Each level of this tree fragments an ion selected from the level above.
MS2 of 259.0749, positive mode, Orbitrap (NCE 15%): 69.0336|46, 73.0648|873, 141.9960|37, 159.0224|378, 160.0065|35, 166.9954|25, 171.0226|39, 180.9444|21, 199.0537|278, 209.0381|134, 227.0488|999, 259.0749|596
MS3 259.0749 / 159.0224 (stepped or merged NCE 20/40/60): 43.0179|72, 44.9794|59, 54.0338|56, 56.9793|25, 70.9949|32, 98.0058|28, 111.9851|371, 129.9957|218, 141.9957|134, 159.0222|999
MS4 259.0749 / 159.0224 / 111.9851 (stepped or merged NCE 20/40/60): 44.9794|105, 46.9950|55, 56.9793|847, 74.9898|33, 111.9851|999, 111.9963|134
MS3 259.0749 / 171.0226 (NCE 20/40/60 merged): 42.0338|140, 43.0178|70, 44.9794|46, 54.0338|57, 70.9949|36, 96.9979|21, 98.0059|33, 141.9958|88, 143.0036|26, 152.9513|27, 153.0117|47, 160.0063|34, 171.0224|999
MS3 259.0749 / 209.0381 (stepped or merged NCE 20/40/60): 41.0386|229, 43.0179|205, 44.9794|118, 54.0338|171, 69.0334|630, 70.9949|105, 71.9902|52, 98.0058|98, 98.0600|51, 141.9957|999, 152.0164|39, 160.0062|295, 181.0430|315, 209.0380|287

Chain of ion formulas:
C10H15N2O4S+, minus C5H8O2 gives C5H7N2O2S+, minus CH5NO gives C4H2NOS+
C10H15N2O4S+, minus C4H8O2 gives C6H7N2O2S+
C10H15N2O4S+, minus CH6O2 gives C9H9N2O2S+
Q: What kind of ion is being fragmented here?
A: [M+H]+
Q: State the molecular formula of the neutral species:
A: C10H14N2O4S
Q: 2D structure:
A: COC(C)(C)C(=O)NCc1nc(C(=O)O)cs1
